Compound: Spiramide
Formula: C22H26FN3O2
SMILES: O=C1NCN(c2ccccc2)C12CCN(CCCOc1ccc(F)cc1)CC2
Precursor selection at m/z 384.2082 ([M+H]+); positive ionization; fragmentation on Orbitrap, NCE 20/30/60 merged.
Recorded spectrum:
# >30%
98.060
# 5-30%
55.054 / 106.065 / 141.102 / 250.124 / 279.151 / 384.209
# <5%
44.049 / 70.065 / 110.060 / 112.076 / 138.091
